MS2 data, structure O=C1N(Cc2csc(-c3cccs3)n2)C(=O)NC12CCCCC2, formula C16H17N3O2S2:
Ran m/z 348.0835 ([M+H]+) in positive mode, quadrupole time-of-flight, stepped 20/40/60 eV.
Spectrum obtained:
348.085 <100%> <C16H18N3O2S2+> | 179.994 <75%> <C8H6NS2+> | 70.995 <13%> | 110.006 <11%> | 98.097 <7%> <C6H12N+> | 181.990 <7%> | 152.983 <4%> | 153.103 <2%> <C8H13N2O+>
CCS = 180.2
